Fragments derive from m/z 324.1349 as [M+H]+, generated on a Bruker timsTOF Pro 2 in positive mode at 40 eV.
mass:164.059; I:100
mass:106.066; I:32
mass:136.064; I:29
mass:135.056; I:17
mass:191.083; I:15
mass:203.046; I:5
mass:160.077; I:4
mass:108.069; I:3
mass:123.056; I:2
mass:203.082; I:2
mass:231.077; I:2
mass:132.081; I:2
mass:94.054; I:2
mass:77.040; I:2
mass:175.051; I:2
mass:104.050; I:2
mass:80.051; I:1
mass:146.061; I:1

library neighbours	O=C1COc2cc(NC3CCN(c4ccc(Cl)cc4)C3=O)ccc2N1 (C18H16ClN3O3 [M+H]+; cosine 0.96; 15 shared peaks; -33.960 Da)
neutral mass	323.1270
formula	C18H17N3O3
fragments	164.059 C8H8N2O2+, 136.064 C7H8N2O+, 106.066 C7H8N+
rdbe	12
smiles	O=C1COc2cc(NC3CCN(c4ccccc4)C3=O)ccc2N1
